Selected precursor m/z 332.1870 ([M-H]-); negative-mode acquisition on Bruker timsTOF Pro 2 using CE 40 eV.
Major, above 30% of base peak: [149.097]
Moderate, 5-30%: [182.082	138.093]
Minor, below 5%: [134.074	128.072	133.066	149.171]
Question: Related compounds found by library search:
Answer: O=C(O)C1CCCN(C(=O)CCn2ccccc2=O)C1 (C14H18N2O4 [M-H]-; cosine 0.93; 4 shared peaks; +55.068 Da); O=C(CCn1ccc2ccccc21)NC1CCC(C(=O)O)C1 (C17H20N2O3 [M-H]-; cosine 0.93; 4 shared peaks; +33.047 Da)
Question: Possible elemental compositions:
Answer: C19H27NO4 (+0.8 ppm), C9H25F2N7O4 (+2.0 ppm), C13H28N5O3P (+3.9 ppm); 20 CHNOPSFCl formulas within 10 ppm
Question: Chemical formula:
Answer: C19H27NO4
Question: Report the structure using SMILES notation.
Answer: CC(C)(C)c1ccc(OCCC(=O)N2CCC(C(=O)O)CC2)cc1
